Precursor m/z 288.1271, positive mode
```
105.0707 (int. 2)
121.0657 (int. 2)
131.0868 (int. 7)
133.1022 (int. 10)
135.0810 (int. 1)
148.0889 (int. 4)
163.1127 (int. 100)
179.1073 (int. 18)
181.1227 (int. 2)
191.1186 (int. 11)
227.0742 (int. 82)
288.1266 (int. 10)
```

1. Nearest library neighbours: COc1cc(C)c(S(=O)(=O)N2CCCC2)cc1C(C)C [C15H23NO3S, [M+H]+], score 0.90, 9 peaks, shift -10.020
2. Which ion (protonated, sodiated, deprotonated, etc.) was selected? [M+H]+
3. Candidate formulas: C11H15F2N5O2 (+1.5 ppm), C13H21NO4S (+2.4 ppm), C11H23F2NOS2 (+3.2 ppm); 24 CHNOPSFCl formulas within 10 ppm
4. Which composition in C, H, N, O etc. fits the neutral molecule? C13H21NO4S
5. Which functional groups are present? alcohol; methoxy; sulfonamide; benzene ring
6. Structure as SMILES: COc1cc(C)c(S(=O)(=O)NCCO)cc1C(C)C
7. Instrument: Bruker timsTOF Pro 2
8. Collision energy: 20 eV
9. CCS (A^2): 176.8
